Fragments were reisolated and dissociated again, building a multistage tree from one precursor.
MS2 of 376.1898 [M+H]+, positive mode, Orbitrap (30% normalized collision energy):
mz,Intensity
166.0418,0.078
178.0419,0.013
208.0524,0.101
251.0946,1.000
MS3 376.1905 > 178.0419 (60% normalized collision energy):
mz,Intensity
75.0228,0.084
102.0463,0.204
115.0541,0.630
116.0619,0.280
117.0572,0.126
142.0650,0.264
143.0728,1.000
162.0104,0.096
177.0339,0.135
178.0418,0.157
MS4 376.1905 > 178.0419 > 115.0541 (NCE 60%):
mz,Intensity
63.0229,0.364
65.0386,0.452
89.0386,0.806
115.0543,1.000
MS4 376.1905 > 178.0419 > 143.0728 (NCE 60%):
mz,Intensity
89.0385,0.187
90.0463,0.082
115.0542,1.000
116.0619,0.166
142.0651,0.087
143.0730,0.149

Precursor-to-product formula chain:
C19H27ClN5O+ -(C9H18N4O)-> C10H9ClN+ -(CH2ClN)-> C9H7+
C19H27ClN5O+ -(C9H18N4O)-> C10H9ClN+ -(Cl)-> C10H9N+
Question: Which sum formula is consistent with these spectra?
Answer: C19H26ClN5O
Question: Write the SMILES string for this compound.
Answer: CC(C)Cn1ncnc1CN1CC(CC(=O)N(C)C)c2cc(Cl)ccc21
